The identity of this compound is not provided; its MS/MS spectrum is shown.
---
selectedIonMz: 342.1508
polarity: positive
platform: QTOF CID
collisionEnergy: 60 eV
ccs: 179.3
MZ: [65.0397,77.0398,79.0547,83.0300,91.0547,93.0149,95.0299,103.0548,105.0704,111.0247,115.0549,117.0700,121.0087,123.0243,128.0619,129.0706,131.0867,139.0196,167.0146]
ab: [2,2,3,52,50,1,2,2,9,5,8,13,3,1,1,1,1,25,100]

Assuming [M+H]+, what neutral mass results? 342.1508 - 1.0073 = 341.1435 Da.
Within 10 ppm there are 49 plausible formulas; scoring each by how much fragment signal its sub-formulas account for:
C13H20FN7OS +0.3 ppm, 100%
C17H21F2NO4 -1.0 ppm, 100%
C20H20FNO3 +2.4 ppm, 100%
C15H21ClFN5O +4.9 ppm, 100%
C14H21FN5O2P +5.4 ppm, 100%
Fragment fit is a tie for C20H20FNO3 and C17H21F2NO4. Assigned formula C20H20FNO3 (+2.4 ppm, RDBE 11).
Working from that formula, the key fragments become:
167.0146 C8H4FO3+, loss of C12H17N
139.0196 C7H4FO2+, loss of C13H17NO
117.0700 C9H9+, loss of C11H12FNO3
105.0704 C8H9+, loss of C12H12FNO3
91.0547 C7H7+, loss of C13H14FNO3
Observed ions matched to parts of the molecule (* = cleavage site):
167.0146 *C(=O)c1ccc(C(=O)O)cc1F
139.0196 *c1ccc(C(=O)O)cc1F
105.0704 *C(*)(C)c1ccccc1
Verdict: 3-fluoro-4-(3-methyl-3-phenylpiperidine-1-carbonyl)benzoic acid, formula C20H20FNO3, SMILES CC1(c2ccccc2)CCCN(C(=O)c2ccc(C(=O)O)cc2F)C1.
